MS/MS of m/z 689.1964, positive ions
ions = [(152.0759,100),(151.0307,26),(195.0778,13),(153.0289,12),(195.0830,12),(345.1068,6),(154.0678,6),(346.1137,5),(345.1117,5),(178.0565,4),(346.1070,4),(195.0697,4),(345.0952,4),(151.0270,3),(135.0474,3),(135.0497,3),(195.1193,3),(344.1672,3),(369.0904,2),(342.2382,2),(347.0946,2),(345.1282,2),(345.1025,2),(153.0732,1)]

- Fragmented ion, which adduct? [2M+H]+
- What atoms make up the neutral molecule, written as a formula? C15H21ClN2O3S
- RDBE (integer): 6
- Substructure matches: sulfone; urea; benzene ring; aryl chloride
- Inferred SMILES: CC(CCS(C)(=O)=O)NC(=O)NC1CCc2cc(Cl)ccc21
- Which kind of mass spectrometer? Bruker timsTOF Pro 2
- Collision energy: 40 eV
- Collision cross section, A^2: 252.7
